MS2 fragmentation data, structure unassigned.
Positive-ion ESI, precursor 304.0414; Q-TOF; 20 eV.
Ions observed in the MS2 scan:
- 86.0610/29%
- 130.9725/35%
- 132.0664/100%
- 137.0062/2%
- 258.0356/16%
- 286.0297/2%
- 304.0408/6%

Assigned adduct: [M+H]+. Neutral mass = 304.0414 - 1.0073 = 303.0341 Da.
Formula: C12H14ClNO4S, +3.0 ppm, RDBE 6 (one of 61 candidates at 10 ppm).
How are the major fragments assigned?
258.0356 C11H13ClNO2S+, loss of formic acid (or H2O + CO) (CH2O2)
132.0664 C5H10NO3+, loss of C7H5ClOS
130.9725 C5H4ClS+, loss of C7H11NO4
86.0610 C4H8NO+, loss of C8H7ClO3S
Fragment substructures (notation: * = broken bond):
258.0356 *C1COCCN1C(=O)CCc1ccc(Cl)s1
132.0664 *N1CCOCC1C(=O)O
130.9725 *Cc1ccc(Cl)s1
86.0610 *C1COCCN1*
ID: Clc1ccc(CCC(=O)N2CCOCC2C(=O)O)s1  FORMULA: C12H14ClNO4S
Other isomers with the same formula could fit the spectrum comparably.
